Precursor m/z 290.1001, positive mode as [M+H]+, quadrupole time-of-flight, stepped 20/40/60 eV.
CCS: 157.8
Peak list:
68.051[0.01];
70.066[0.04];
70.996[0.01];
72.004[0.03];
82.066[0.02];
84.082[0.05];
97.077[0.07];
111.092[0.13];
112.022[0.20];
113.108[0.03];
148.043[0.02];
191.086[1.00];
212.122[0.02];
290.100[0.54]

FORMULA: C11H19N3O2S2
SMILES: Cc1csc(CN2CCN(S(C)(=O)=O)C(C)C2)n1
